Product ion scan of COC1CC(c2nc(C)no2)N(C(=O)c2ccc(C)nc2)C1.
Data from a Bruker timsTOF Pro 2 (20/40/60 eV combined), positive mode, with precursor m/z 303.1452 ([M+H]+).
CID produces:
Product m/z, height
92.0500, 49
120.0449, 100
219.1137, 12
303.1460, 45
